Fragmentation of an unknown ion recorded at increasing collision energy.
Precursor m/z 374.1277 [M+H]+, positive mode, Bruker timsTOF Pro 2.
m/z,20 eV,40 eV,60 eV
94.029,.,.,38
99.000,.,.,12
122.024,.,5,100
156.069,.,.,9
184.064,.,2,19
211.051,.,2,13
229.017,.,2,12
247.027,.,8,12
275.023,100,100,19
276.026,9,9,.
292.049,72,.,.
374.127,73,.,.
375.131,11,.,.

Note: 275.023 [C13H8ClN2O3+] is the top peak at low CE, replaced by 122.024 [C6H4NO2+] once the energy is high.
Identify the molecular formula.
C19H20ClN3O3
Structure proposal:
O=C(Nc1ccc(Cl)c(C(=O)NC2CCCCC2)c1)c1cc[nH]c(=O)c1
